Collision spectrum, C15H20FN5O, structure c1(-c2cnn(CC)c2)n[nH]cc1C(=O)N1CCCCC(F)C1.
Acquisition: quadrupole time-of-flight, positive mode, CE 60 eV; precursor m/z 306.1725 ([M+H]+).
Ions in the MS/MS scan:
m/z | intensité [%] | attribution
78.034 | 8 | C5H4N+
94.040 | 10 | C4H4N3+
98.097 | 9 | C6H12N+
105.045 | 21 | 
106.040 | 46 | C5H4N3+
107.024 | 7 | C5H3N2O+
118.040 | 12 | C6H4N3+
134.035 | 72 | C6H4N3O+
134.072 | 29 | C7H8N3+
143.036 | 41 | C7H3N4+
146.072 | 6 | C8H8N3+
159.067 | 7 | 
161.046 | 100 | C7H5N4O+
162.067 | 39 | C8H8N3O+
171.067 | 7 | C9H7N4+
189.077 | 22 | C9H9N4O+
CCS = 173.6
